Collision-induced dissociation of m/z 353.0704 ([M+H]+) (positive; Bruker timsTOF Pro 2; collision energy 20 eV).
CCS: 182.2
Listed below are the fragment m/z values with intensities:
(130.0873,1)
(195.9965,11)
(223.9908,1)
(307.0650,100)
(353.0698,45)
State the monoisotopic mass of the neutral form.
352.0626
Molecular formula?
C16H14ClFN2O4
What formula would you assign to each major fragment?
307.0650 C15H13ClFN2O2+, 195.9965 C9H4ClFNO+
2D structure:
CC1(C(=O)O)CCN(C(=O)c2cc(-c3cccc(Cl)c3F)no2)C1
